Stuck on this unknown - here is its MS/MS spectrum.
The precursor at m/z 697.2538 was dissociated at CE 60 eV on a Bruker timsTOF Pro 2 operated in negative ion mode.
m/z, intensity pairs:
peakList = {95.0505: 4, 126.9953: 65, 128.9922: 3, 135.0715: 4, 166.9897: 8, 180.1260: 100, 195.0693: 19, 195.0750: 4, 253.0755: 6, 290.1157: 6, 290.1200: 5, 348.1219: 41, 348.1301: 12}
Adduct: [2M-H]-
Formula: C16H20ClN5O2
Smiles: Cc1nc(CN2CCN(C(=O)COc3ccc(Cl)cc3)CC2)n[nH]1
